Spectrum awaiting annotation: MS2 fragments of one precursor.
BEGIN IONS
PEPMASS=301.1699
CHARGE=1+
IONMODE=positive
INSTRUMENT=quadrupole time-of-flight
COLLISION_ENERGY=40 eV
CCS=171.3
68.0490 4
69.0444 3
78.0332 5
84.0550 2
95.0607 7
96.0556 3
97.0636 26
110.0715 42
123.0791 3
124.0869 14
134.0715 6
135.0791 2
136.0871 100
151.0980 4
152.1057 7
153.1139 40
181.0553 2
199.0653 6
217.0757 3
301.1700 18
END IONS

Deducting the [M+H]+ adduct from the precursor gives 301.1699 - 1.0073 = 300.1626 Da.
Taking C13H24N4O2S from the 21 candidates at 10 ppm (+2.1 ppm error, RDBE 4).
Main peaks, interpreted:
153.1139 C7H13N4+, loss of C6H12O2S
136.0871 C7H10N3+, loss of C6H15NO2S
124.0869 C6H10N3+, loss of C7H15NO2S
110.0715 C5H8N3+, loss of C8H17NO2S
95.0607 C5H7N2+, loss of C8H18N2O2S
Product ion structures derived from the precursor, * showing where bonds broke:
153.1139 *NC1CCc2nnc(C)n2C1
136.0871 *C1CCc2nnc(C)n2C1
124.0869 *CCc1nnc(C)n1C*
The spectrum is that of 2-ethyl-N-{3-methyl-5H,6H,7H,8H-[1,2,4]triazolo[4,3-a]pyridin-6-yl}butane-1-sulfonamide, C13H24N4O2S, SMILES CCC(CC)CS(=O)(=O)NC1CCc2nnc(C)n2C1.
